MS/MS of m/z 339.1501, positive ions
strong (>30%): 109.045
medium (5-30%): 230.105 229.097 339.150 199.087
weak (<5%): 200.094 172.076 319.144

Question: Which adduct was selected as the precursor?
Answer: [M+H]+
Question: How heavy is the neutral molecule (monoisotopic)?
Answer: 338.1431
Question: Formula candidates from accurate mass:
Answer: C20H19FN2O2 (-0.7 ppm), C14H27ClN2O3S (-0.8 ppm), C15H19F5N2O (+3.2 ppm); 28 CHNOPSFCl formulas within 5 ppm
Question: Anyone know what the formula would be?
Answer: C20H19FN2O2
Question: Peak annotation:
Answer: 230.105 C13H14N2O2+, 229.097 C13H13N2O2+, 109.045 C7H6F+
Question: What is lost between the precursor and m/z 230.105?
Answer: C7H6F
Question: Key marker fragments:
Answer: 109.045 = fluorobenzyl
Question: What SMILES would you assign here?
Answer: Fc1ccc(COc2cccc3ccc(N4CCOCC4)nc23)cc1
Question: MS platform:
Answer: Orbitrap ID-X
Question: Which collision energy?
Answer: NCE 30%
